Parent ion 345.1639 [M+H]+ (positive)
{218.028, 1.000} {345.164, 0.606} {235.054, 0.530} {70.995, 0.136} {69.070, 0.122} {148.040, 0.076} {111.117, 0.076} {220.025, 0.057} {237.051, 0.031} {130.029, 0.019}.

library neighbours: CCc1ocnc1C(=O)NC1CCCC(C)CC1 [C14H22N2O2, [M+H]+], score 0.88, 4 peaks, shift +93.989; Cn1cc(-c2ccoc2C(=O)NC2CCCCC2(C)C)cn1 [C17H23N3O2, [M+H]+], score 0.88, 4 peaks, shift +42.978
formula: C19H24N2O2S
fragments: 237.051 C14H9N2S+; 218.028 C11H8NO2S+; 111.117 C8H15+; 69.070 C5H9+
smiles: CC1(C)CCCCC1NCc1csc(-c2cccc(C(=O)O)c2)n1
instrument: Bruker timsTOF Pro 2
collision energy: 20/40/60 eV combined
ccs: 186.2
